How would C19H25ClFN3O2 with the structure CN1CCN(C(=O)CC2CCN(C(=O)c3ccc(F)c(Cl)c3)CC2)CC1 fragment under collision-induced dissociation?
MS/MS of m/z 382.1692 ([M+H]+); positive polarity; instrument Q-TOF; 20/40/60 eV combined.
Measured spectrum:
peak(99.0920, 68) C5H11N2+
peak(101.1075, 875) C5H13N2+
peak(128.9905, 209) C6H3ClF+
peak(156.9855, 786) C7H3ClFO+
peak(208.1810, 38) C12H22N3+
peak(238.0433, 37) C12H10ClFNO+
peak(282.0693, 28) C14H14ClFNO2+
peak(339.1269, 38) C17H21ClFN2O2+
peak(382.1703, 1000) C19H26ClFN3O2+
